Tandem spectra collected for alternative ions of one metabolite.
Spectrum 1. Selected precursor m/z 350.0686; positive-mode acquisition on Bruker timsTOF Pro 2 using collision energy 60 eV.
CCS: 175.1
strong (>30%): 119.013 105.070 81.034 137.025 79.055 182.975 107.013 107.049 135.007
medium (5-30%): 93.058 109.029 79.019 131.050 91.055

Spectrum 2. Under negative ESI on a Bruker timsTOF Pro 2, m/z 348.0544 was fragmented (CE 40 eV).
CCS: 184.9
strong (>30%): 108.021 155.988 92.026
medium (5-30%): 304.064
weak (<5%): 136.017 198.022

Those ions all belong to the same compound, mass 349.0613 from 350.0686 as [M+H]+; 349.0617 from 348.0544 as [M-H]-.
- MolecularFormula: C16H15NO6S
- What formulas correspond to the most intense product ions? from the [M-H]- precursor, 304.064 C15H14NO4S-; 155.988 C6H4O3S-; 136.017 C7H4O3-; 108.021 C6H4O2-; 92.026 C6H4O-
- Give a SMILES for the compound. O=C(O)c1cc(S(=O)(=O)N2CCOc3ccccc3C2)ccc1O
